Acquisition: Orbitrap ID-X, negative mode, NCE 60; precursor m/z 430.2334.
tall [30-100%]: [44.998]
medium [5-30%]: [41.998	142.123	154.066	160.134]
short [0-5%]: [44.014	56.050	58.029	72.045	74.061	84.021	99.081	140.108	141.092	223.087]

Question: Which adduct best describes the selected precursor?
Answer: [M+HCOO]-
Question: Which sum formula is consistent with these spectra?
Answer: C22H31N3O3
Question: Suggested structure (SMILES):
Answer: CC(NC(=O)NC(CO)CC(O)C(C)(C)C)c1ccc(-c2ccncc2)cc1
